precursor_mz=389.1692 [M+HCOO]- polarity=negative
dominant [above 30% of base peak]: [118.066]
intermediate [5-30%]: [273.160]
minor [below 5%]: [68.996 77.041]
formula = C17H23F3N2O2
smiles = CC(NC(=O)NC1CCC(CO)CC1)(c1ccccc1)C(F)(F)F
instrument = Bruker timsTOF Pro 2
collision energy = 40 eV
ccs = 191.7
